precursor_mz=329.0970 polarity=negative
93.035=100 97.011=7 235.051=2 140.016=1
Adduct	[M-H]-
Formula	C17H18N2O3S
Rdbe	10
Smiles	Cc1ccc(C(=O)NCC(=O)N2CC(Oc3ccccc3)C2)s1
Instrument	Bruker timsTOF Pro 2
Collision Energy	20/40/60 eV combined
Ccs	183.5
